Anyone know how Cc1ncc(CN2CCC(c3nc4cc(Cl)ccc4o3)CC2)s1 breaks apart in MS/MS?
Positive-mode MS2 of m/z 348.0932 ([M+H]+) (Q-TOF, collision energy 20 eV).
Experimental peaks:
112.0221 | 1.00 [C5H6NS+]; 235.0641 | 0.06 [C12H12ClN2O+]; 237.0794 | 0.28 [C12H14ClN2O+]; 249.0796 | 0.02 [C13H14ClN2O+]; 348.0937 | 0.75 [C17H19ClN3OS+]
CCS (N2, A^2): 180.6
